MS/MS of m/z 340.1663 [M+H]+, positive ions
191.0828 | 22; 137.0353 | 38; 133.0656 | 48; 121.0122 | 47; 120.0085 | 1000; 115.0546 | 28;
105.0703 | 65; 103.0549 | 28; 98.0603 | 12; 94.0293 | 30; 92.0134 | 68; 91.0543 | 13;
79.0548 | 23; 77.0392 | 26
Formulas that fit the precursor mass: C19H21N3O3 (+2.2 ppm), C11H22F5N3O3 (+2.6 ppm), C17H26NO4P (-2.7 ppm), C16H22F5NO (-9.2 ppm), C17H20F3N3O (+9.4 ppm); 44 CHNOPSFCl formulas within 10 ppm. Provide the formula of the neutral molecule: C19H21N3O3. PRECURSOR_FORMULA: C19H22N3O3+. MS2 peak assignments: 120.0085 C6H2NO2+, 105.0703 C8H9+, 92.0134 C5H2NO+. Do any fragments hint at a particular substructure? 77.0392 = phenyl. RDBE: 11. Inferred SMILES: O=C(NC1c2ccccc2CC1O)c1c[nH]c(C(=O)N2CCCC2)c1. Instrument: Bruker timsTOF Pro 2. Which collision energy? 60 eV. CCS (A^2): 187.4.
